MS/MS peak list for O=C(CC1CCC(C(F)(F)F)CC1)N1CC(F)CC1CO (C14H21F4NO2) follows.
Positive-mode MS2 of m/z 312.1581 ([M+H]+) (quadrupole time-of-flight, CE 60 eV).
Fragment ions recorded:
m/z | Abund | annotation
77.0200 | 128 | C3H3F2+
77.0391 | 116 | C6H5+
79.0548 | 215 | C6H7+
80.0502 | 182 | 
81.0703 | 121 | C6H9+
82.0655 | 791 | C5H8N+
83.0294 | 126 | C5H4F+
85.0454 | 134 | C5H6F+
97.0453 | 390 | C6H6F+
102.0717 | 1000 | C5H9FN+
103.0354 | 275 | C5H5F2+
105.0699 | 275 | C8H9+
109.0449 | 245 | C7H6F+
111.0604 | 69 | C7H8F+
117.0515 | 95 | C6H7F2+
120.0821 | 296 | C5H11FNO+
123.0418 | 118 | C5H6F3+
123.0608 | 350 | C8H8F+
125.0763 | 619 | C8H10F+
145.0826 | 182 | C8H11F2+
